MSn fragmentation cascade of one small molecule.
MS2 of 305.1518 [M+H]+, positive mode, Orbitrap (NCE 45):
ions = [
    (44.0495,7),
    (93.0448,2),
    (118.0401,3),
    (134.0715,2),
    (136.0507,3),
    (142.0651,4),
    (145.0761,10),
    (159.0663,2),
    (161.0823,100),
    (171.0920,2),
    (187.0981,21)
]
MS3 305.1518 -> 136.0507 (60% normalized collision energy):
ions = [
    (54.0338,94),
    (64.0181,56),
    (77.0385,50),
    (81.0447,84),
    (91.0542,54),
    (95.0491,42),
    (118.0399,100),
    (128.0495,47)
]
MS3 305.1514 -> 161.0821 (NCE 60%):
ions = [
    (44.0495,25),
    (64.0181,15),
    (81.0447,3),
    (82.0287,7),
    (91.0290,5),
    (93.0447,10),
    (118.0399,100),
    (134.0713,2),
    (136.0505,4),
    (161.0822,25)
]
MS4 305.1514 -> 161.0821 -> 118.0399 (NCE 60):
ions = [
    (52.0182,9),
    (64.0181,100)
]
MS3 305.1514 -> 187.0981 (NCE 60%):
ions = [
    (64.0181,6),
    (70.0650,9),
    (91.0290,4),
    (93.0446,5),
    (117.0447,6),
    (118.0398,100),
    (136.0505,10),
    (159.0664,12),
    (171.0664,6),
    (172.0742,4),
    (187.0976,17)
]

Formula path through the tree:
C17H17N6+ -(C9H8N2)-> C8H9N4+ -(C2H5N)-> C6H4N3+
C17H17N6+ -(C7H6N2)-> C10H11N4+
Formula: C17H16N6
Smiles: N#Cc1ccccc1N1CCN(c2ncnc3[nH]ccc23)CC1
